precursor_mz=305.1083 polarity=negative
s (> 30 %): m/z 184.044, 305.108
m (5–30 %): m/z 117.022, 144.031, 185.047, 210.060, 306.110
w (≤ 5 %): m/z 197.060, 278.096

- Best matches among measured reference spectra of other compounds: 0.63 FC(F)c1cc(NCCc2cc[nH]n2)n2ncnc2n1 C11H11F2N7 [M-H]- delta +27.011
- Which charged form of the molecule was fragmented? [M-H]-
- Formula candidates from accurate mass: C10H21ClF2N2O4 (-0.7 ppm), C12H12F2N8 (+0.9 ppm), C13H23ClN2O2S (-4.2 ppm), C15H19N2O3P (+7.3 ppm), C11H22N4O2S2 (-9.3 ppm); 42 CHNOPSFCl formulas within 10 ppm
- Which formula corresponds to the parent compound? C12H12F2N8
- Report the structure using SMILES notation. Cc1nc(C2CN(c3cc(C(F)F)nc4ncnn34)C2)n[nH]1
- State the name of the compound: 3-{1-[5-(difluoromethyl)-[1,2,4]triazolo[1,5-a]pyrimidin-7-yl]azetidin-3-yl}-5-methyl-1H-1,2,4-triazole
- MS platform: Bruker timsTOF Pro 2
- CE: 20/40/60 eV combined
- CCS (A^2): 182.1
